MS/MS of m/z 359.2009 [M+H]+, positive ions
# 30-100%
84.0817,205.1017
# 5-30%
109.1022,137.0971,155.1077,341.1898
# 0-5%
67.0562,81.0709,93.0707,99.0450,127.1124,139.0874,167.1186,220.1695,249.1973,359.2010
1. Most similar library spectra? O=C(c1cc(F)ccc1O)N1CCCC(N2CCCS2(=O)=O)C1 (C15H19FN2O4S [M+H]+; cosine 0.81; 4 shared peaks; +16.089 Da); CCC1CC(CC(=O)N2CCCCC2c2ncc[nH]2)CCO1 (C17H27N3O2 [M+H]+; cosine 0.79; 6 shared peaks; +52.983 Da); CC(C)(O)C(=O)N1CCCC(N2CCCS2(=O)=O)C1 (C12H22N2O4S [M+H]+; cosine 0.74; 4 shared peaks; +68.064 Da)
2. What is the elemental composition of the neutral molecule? C17H30N2O4S
3. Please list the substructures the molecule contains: amide, sulfonamide, piperidine
4. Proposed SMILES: CCCC1CC(C(=O)N2CCCC(N3CCCS3(=O)=O)C2)CCO1
5. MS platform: Bruker timsTOF Pro 2
6. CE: 40 eV
7. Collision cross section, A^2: 181.7
